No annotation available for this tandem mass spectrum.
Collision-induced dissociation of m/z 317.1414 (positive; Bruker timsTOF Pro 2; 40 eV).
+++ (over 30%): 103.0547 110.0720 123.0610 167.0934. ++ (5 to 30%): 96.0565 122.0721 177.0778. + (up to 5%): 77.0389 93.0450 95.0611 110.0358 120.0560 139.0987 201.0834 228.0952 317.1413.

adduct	[M+H]+
formula	C16H17FN4O2
smiles	CC(C(=O)Nc1cc2n(n1)CCN(C)C2=O)c1cccc(F)c1
